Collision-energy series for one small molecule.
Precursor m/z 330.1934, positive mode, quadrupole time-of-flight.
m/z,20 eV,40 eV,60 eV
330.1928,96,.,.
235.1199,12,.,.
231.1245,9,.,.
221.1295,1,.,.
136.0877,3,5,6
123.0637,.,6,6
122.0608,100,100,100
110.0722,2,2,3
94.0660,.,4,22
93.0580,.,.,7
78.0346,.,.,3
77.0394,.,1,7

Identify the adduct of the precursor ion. [M+H]+. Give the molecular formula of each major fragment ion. 235.1199 C11H15N4O2+; 122.0608 C7H8NO+; 94.0660 C6H8N+. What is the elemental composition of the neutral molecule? C17H23N5O2. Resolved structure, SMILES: COC1CC(c2nnc3n2CCC3)N(C(=O)c2c(C)ccn2C)C1.
